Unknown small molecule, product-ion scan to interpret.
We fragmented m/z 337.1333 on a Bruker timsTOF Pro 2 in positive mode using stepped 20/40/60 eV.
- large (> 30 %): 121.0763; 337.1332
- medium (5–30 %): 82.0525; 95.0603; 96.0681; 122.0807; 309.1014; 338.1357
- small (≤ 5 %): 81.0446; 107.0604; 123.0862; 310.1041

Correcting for [M+H]+, the parent compound comes out at 337.1333 - 1.0073 = 336.1260 Da.
64 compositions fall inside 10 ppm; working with C15H20N4O3S (+1.2 ppm; RDBE 8).
Candidate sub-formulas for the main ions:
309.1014 C13H17N4O3S+, loss of ethylene (C2H4)
121.0763 C7H9N2+, loss of C8H12N2O3S
96.0681 C5H8N2+, loss of C10H13N2O3S
95.0603 C5H7N2+, loss of C10H14N2O3S
82.0525 C4H6N2+, loss of C11H15N2O3S
Fragment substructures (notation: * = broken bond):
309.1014 *Oc1ccc(S(=O)(=O)NCC2CCc3nccn3C2)cn1
121.0763 *C1CCc2nccn2C1
The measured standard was 6-ethoxy-N-({5H,6H,7H,8H-imidazo[1,2-a]pyridin-6-yl}methyl)pyridine-3-sulfonamide (C15H20N4O3S), SMILES CCOc1ccc(S(=O)(=O)NCC2CCc3nccn3C2)cn1.
